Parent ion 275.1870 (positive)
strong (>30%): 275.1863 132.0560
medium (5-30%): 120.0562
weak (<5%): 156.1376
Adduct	[M+H]+
Formula	C15H22N4O
Fragments	132.0560 C7H6N3+; 120.0562 C6H6N3+
Smiles	CC(C)C1OCCC1CNCc1cnc2cnccn12
Instrument	Bruker timsTOF Pro 2
Collision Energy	20 eV
Ccs	168.3
